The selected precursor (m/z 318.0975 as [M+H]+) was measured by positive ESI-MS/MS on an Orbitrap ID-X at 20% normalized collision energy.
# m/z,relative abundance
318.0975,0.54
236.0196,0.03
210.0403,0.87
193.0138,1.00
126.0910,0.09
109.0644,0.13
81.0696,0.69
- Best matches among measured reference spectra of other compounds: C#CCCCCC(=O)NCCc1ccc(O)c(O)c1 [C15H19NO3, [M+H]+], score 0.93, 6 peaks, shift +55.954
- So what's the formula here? C17H19NOS2
- What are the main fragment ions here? 236.0196 C11H10NOS2+, 210.0403 C10H12NS2+, 193.0138 C10H9S2+, 126.0910 C7H12NO+, 109.0644 C7H9O+, 81.0696 C6H9+
- Translate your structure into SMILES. C(Cc1ccc(-c2cccs2)s1)NC(=O)C1CC=CCC1
